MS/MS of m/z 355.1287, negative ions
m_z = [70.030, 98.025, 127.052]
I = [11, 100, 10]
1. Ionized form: [M-H]-
2. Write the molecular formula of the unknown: C19H20N2O5
3. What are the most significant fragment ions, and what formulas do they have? 127.052 C5H7N2O2-, 98.025 C4H4NO2-, 70.030 C3H4NO-
4. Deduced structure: O=C(O)CC(NC(=O)C1CC(=O)N(Cc2ccco2)C1)c1ccccc1
5. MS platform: Bruker timsTOF Pro 2
6. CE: 60 eV
7. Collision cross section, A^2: 188.6
